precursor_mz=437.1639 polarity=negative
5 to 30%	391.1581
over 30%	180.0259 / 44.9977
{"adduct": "[M+HCOO]-", "formula": "C19H22F2N4O3", "fragments": "391.1581 C19H21F2N4O3-", "rdbe": "10", "smiles": "CC(C)C(=O)N1CCN(C(=O)NCc2cc(-c3ccc(F)cc3F)on2)CC1", "instrument": "Orbitrap ID-X", "collision_energy": "NCE 15%"}
